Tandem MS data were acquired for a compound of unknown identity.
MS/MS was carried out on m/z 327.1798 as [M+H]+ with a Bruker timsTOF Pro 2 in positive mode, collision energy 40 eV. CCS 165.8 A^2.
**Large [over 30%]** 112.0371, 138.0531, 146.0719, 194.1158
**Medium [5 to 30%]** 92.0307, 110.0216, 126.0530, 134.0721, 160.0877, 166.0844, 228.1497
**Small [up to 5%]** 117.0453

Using [M+H]+, the arithmetic 327.1798 - 1.0073 gives 326.1725 Da for M.
Of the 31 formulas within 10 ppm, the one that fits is C16H21F3N4 (+2.1 ppm, RDBE 7).
With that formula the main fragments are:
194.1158 C9H15F3N+, loss of C7H7N3
166.0844 C7H11F3N+, loss of C9H11N3
146.0719 C8H8N3+, loss of C8H14F3N
138.0531 C5H7F3N+, loss of C11H15N3
134.0721 C7H8N3+, loss of C9H14F3N
126.0530 C4H7F3N+, loss of C12H15N3
112.0371 C3H5F3N+, loss of C13H17N3
Fragment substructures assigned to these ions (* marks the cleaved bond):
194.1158 *CCC1CCN(CC(F)(F)F)CC1
166.0844 *C1CCN(CC(F)(F)F)CC1
146.0719 *CNc1ccc(C)c(C#N)n1
134.0721 *Nc1ccc(C)c(C#N)n1
In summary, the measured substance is Cc1ccc(NCCC2CCN(CC(F)(F)F)CC2)nc1C#N, of composition C16H21F3N4.
